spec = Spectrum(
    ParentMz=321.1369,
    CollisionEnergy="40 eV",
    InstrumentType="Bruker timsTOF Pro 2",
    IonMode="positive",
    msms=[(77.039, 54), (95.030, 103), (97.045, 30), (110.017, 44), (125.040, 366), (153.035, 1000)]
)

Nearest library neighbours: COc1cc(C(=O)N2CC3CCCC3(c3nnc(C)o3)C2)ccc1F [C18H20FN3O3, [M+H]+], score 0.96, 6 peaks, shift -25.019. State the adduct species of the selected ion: [M+H]+. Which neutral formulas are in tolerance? C12H18F2N4O4 (0.0 ppm), C15H17FN4O3 (+3.6 ppm), C13H25N2O3PS (-8.5 ppm), C18H24OS2 (+8.6 ppm); 50 CHNOPSFCl formulas within 10 ppm. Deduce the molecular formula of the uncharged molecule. C15H17FN4O3. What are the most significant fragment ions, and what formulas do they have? 153.035 C8H6FO2+, 125.040 C7H6FO+, 95.030 C6H4F+, 77.039 C6H5+. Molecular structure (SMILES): COc1cc(C(=O)N2CCC(O)(Cn3ccnn3)C2)ccc1F.
